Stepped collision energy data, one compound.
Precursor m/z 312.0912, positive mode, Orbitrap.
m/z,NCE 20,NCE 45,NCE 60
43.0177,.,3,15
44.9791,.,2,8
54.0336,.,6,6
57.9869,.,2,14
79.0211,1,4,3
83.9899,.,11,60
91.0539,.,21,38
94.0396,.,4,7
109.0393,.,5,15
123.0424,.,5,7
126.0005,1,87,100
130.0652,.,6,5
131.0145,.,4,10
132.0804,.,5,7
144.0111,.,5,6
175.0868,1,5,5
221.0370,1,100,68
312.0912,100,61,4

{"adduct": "[M+H]+", "fragments": "221.0370 C8H7N5OS+; 91.0539 C7H7+", "formula": "C15H13N5OS", "smiles": "c1(CCc2ccccc2)nnc2sc(-c3cc(C)on3)nn12"}
